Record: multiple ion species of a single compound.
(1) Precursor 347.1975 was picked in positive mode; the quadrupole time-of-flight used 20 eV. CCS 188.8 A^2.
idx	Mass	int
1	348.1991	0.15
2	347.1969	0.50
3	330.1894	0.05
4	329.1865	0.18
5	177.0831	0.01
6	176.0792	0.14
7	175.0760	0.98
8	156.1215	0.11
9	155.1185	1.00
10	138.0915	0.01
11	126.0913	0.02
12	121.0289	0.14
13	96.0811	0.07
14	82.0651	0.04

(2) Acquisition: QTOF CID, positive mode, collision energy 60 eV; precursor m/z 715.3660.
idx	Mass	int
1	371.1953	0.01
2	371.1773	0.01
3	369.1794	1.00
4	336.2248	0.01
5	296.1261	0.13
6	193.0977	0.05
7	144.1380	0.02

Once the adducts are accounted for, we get 346.1902 from 347.1975 as [M+H]+; 346.1884 from 715.3660 as [2M+Na]+.
{"formula": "C19H26N2O4", "fragments": "from the [M+H]+ precursor, 329.1865 C19H25N2O3+, 175.0760 C11H11O2+, 155.1185 C8H15N2O+, 121.0289 C7H5O2+, 96.0811 C6H10N+", "smiles": "CNC(=O)CC1(O)CCCN(C(=O)c2ccc(OC3CCC3)cc2)C1", "name": "2-[1-(4-cyclobutoxybenzoyl)-3-hydroxypiperidin-3-yl]-N-methylacetamide"}
